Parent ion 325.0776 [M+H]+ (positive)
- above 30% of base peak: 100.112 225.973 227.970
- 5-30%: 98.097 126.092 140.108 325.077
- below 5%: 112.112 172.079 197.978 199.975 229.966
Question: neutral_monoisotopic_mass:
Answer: 324.0699
Question: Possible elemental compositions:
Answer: C12H12N4O7 (-0.8 ppm), C15H17ClN2O2S (+1.2 ppm), C9H12F3N6O2P (-2.5 ppm), C10H15ClF2N6S (-10.0 ppm), C12H18Cl2F4O (+10.0 ppm); 90 CHNOPSFCl formulas within 10 ppm
Question: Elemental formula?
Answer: C15H17ClN2O2S
Question: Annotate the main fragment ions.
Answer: 225.973 C9H5ClNO2S+; 197.978 C8H5ClNOS+; 172.079 C8H14NOS+; 140.108 C8H14NO+; 126.092 C7H12NO+; 100.112 C6H14N+; 98.097 C6H12N+
Question: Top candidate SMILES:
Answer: C1CCN(C(=O)CSc2nc3cc(Cl)ccc3o2)CC1C
Question: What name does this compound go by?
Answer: 2-[(5-chloro-1,3-benzoxazol-2-yl)sulfanyl]-1-(3-methylpiperidin-1-yl)ethan-1-one
Question: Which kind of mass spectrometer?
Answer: Bruker timsTOF Pro 2
Question: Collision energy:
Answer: 20 eV
Question: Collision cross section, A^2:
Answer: 174.4
